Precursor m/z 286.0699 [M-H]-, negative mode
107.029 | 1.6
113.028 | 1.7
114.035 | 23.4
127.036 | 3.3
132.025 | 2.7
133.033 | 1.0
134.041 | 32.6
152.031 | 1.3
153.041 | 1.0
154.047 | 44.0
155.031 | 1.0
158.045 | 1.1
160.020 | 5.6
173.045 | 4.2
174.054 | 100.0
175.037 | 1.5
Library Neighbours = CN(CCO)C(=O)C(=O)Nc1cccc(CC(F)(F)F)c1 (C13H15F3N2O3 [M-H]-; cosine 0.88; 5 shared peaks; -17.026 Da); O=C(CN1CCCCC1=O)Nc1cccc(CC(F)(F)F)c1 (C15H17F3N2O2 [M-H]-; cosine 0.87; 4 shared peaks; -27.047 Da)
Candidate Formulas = C13H12F3NO3 (+0.9 ppm), C10H17Cl2F2N3 (+1.5 ppm), C7H13F3N5O2P (+4.5 ppm); 38 CHNOPSFCl formulas within 10 ppm
Formula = C13H12F3NO3
Fragments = 174.054 C8H7F3N-, 160.020 C9H3FNO-, 154.047 C8H6F2N-, 134.041 C8H5FN-, 127.036 C7H5F2-, 114.035 C8H4N-
Smiles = Cc1ccc(NC(=O)C2CC2C(=O)O)cc1C(F)(F)F
Instrument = Bruker timsTOF Pro 2
Collision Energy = 60 eV
Ccs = 168.9
